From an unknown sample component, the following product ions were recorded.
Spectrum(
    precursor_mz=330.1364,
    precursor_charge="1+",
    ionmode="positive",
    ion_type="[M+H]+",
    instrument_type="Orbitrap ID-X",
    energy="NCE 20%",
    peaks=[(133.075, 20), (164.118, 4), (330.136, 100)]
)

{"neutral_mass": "329.1295", "precursor_ion": "C18H21ClN3O+", "fragments": "164.118 C9H14N3+; 133.075 C8H9N2+", "formula": "C18H20ClN3O", "rdbe": "10", "groups": "amide; benzene ring; pyridine; aryl chloride", "smiles": "CN(C(=O)CCc1cccc(Cl)c1)C1CN(c2ccccn2)C1"}
